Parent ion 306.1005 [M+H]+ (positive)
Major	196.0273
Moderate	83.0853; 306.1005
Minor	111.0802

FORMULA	C15H16ClN3O2
PRECURSOR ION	C15H17ClN3O2+
FRAGMENTS	196.0273 C8H7ClN3O+; 83.0853 C6H11+
GROUPS	amide, benzene ring, aryl chloride
SMILES	O=C(Nc1nnc(-c2ccccc2Cl)o1)C1CCCCC1
NAME	N-[5-(2-chlorophenyl)-1,3,4-oxadiazol-2-yl]cyclohexanecarboxamide
INSTRUMENT	Orbitrap ID-X
COLLISION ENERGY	15% (normalized)
